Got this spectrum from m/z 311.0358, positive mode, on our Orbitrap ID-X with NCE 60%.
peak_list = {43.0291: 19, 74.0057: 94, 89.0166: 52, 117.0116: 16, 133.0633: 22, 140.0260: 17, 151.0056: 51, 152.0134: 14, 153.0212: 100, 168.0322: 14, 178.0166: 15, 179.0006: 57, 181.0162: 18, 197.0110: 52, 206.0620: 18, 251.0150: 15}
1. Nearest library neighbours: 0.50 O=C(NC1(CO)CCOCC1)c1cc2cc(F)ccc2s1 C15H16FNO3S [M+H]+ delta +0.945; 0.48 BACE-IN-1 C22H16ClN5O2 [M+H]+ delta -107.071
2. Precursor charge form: [M+H]+
3. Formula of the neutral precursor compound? C12H11ClN4O2S
4. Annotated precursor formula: C12H12ClN4O2S+
5. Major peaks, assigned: 251.0150 C10H8ClN4S+; 206.0620 C9H10N4S+; 140.0260 C7H7ClN+
6. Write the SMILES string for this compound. CSc1nc(=O)c(-c2cc(Cl)ccc2NC(C)=O)n[nH]1
